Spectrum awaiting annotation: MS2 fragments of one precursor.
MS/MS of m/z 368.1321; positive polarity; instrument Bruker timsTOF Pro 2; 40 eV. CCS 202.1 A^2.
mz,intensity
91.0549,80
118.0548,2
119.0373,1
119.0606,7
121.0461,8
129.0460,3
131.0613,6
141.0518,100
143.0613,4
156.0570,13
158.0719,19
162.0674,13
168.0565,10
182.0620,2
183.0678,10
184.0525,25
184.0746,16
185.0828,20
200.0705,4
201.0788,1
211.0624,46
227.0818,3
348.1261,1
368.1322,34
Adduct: [M+H]+
Formula: C19H15F2N5O
Smiles: N#Cc1cnn(-c2ccc(C(=O)NC(c3ccccc3)C(F)F)cc2)c1N
Name: 4-(5-amino-4-cyano-1H-pyrazol-1-yl)-N-(2,2-difluoro-1-phenylethyl)benzamide
